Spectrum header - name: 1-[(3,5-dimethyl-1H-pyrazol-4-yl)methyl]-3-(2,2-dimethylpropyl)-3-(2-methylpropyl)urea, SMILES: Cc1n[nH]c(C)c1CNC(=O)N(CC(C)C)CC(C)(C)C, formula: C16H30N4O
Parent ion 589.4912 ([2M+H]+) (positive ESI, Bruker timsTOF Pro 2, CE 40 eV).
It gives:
97.0766; 377
109.0765; 53
152.0837; 26
170.1555; 55
199.1815; 32
295.2507; 1000
